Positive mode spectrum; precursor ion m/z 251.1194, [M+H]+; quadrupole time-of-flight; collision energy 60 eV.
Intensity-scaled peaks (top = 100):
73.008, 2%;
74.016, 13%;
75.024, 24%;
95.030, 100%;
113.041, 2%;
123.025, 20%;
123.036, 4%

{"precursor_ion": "C13H16FN2O2+", "fragments": "123.025 C7H4FO+, 95.030 C6H4F+", "formula": "C13H15FN2O2", "rdbe": "7", "groups": "amide; benzene ring; pyrrolidine; aryl fluoride", "smiles": "CC1CN(C(=O)c2ccc(F)cc2)CC1C(N)=O"}
